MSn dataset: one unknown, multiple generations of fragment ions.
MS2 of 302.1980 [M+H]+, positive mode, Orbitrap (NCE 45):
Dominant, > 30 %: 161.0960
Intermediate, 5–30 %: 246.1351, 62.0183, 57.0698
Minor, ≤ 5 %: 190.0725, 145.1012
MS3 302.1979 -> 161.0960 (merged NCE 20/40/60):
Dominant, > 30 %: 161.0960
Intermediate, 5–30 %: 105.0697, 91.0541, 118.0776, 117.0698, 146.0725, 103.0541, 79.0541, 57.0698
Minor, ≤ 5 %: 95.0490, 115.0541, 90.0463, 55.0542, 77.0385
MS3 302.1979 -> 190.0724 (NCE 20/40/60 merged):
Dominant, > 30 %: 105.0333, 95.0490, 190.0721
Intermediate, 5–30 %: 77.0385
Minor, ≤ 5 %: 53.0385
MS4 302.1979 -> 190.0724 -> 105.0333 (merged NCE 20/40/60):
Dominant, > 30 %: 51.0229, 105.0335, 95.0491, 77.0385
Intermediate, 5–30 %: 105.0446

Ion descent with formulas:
C16H24N5O+ -(C5H11N5)-> C11H13O+
C16H24N5O+ -(C8H16)-> C8H8N5O+ -(CH3N5)-> C7H5O+
FORMULA	C16H23N5O
SMILES	CC(C)(C)c1ccc(C(=O)Nc2nnn(CCCC)n2)cc1
